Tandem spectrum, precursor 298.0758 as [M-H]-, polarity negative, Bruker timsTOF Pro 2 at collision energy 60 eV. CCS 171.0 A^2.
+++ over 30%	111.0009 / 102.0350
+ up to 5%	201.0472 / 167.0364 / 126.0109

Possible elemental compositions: C11H11F2N5O3 (+0.3 ppm), C16H14ClN3O (+1.8 ppm), C8H18ClN5O3S (+4.0 ppm), C11H14FN5O2S (-7.2 ppm), C17H17NS2 (+9.5 ppm); 39 CHNOPSFCl formulas within 10 ppm. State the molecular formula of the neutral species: C16H14ClN3O. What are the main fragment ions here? 126.0109 C6H5ClN-; 111.0009 C6H4Cl-; 102.0350 C7H4N-. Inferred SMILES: CNC(=O)c1cc(Cl)ccc1NCc1ccccc1C#N.
